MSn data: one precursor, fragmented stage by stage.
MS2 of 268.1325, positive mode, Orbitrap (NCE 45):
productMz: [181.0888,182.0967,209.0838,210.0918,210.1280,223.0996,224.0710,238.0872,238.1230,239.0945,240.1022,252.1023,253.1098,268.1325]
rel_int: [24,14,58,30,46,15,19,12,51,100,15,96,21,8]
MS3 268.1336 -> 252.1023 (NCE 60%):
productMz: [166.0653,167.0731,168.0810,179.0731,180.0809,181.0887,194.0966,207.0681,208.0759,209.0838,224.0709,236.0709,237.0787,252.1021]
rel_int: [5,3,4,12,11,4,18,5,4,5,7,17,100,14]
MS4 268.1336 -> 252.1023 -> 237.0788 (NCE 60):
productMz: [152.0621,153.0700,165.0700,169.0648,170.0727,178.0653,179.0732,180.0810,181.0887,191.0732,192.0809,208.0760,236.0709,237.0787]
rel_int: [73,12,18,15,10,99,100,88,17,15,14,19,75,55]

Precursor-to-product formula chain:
C17H18NO2+ -(CH4)-> C16H14NO2+ -(CH3)-> C15H11NO2+
1. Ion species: [M+H]+
2. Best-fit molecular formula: C17H17NO2
3. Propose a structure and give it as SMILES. CCc1cccc2c1N(C)Cc1cc3c(cc1-2)OCO3
4. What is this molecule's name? HLY78
